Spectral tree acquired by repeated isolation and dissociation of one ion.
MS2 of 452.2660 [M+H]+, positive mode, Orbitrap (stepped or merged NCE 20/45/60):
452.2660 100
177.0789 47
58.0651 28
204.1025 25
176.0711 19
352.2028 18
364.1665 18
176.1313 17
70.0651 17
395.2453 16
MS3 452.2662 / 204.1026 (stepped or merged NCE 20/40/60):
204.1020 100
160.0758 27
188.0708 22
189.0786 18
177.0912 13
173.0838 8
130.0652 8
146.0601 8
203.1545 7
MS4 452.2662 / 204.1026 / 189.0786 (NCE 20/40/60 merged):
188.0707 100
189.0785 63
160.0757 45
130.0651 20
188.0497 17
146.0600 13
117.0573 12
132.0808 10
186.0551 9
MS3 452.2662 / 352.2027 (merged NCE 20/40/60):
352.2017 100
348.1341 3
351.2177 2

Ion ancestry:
C25H34N5O3+, minus C13H20N4O gives C12H14NO2+, minus CH3 gives C11H11NO2+
C25H34N5O3+, minus C4H8N2O gives C21H26N3O2+
Question: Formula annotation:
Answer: C25H33N5O3
Question: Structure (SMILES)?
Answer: CNC(=O)N1N=C(c2ccc(N3CCN(C)CC3)cc2)c2cc(OC)c(OC)cc2CC1C
Question: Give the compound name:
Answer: (rac)-BAY1238097
